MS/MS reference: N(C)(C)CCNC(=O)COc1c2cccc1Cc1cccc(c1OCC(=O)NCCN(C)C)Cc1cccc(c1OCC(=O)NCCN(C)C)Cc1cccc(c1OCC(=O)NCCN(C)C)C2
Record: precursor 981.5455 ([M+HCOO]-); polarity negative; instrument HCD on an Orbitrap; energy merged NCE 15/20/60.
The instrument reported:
+++ (> 30 %): 145.098 [C6H13N2O2-] 421.142 422.151 423.159 551.254 935.540 [C52H71N8O8-]
